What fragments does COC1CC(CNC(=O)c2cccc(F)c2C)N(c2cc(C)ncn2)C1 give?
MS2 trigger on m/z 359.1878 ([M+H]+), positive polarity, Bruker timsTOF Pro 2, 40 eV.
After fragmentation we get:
109.046[22] <C7H6F+>; 134.072[14] <C7H8N3+>; 137.040[100] <C8H6FO+>; 166.098[7]; 174.103[38]; 206.130[22]; 359.189[2] <C19H24FN4O2+>
